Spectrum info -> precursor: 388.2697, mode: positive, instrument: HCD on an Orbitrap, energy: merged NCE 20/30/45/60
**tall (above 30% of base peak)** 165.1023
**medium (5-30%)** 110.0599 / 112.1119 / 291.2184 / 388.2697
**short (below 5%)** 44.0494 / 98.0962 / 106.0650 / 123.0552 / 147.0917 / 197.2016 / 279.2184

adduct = [M+H]+
neutral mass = 387.2634
precursor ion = C21H34N5O2+
formula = C21H33N5O2
groups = amide; tertiary amine; piperidine; pyrazole
smiles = Cc1nc(CN2CCC(CNC(=O)c3cn(C)nc3C(C)(C)C)CC2)oc1C
